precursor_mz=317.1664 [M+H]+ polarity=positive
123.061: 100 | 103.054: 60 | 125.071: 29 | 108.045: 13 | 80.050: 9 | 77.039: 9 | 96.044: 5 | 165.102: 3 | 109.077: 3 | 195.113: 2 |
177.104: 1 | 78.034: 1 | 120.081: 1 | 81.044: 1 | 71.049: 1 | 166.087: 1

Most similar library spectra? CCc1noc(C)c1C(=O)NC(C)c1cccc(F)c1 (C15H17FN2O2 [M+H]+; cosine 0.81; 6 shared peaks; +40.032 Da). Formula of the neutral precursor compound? C18H21FN2O2. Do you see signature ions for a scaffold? 77.039 = phenyl. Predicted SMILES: CC(NCc1ccnc(OC2CCOC2)c1)c1cccc(F)c1. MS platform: Bruker timsTOF Pro 2. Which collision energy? 40 eV. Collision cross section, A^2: 184.9.
